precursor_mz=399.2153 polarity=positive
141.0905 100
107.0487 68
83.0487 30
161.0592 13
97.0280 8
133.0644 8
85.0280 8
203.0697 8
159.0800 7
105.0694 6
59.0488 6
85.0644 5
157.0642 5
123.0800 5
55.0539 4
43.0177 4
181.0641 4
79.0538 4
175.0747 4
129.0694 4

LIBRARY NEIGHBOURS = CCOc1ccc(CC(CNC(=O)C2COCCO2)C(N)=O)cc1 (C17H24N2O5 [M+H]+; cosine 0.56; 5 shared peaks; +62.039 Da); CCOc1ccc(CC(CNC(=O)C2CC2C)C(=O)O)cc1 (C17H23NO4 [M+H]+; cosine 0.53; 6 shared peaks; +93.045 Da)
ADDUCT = [M+H]+
FORMULA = C24H30O5
FRAGMENTS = 203.0697 C12H11O3+; 161.0592 C10H9O2+; 141.0905 C8H13O2+; 133.0644 C9H9O+; 107.0487 C7H7O+; 97.0280 C5H5O2+; 85.0280 C4H5O2+; 83.0487 C5H7O+
GROUPS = ketone; alcohol; methoxy; benzene ring
SMILES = COc1ccccc1C1C2=C(CC(C)(C)CC2=O)OC2(O)CC(C)(C)CC(=O)C12
NAME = 4a-hydroxy-9-(2-methoxyphenyl)-3,3,6,6-tetramethyl-3,4,4a,5,6,7,9,9a-octahydro-1H-xanthene-1,8(2H)-dione
INSTRUMENT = Orbitrap ID-X
COLLISION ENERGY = NCE 60%
